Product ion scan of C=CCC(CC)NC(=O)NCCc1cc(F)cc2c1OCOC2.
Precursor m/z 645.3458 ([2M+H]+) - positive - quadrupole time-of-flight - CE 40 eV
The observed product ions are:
|idx|m/z|Rel. Int.|Ion|
|:-:|:-:|:-:|:-:|
|1|100.113|0.03|C6H14N+|
|2|194.062|0.10|C10H9FNO2+|
|3|293.167|1.00|C16H22FN2O2+|
CCS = 246.7
